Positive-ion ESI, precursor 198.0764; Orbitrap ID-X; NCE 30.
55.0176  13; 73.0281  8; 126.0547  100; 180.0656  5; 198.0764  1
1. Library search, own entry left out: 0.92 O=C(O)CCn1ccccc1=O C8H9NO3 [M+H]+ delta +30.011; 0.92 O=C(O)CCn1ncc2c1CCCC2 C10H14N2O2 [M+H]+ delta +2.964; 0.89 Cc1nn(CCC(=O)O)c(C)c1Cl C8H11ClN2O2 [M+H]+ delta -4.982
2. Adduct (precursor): [M+H]+
3. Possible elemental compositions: C9H11NO4 (+1.6 ppm), C7H13F2NOS (+2.7 ppm), C6H12FNO5 (-4.2 ppm)
4. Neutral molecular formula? C9H11NO4
5. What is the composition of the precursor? C9H12NO4+
6. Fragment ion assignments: 126.0547 C6H8NO2+; 73.0281 C3H5O2+; 55.0176 C3H3O+
7. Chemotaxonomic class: Organoheterocyclic compounds > Pyridines and derivatives
8. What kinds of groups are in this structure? carboxylic acid, pyridine
9. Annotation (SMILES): Cc1cc(O)cc(=O)n1CCC(=O)O
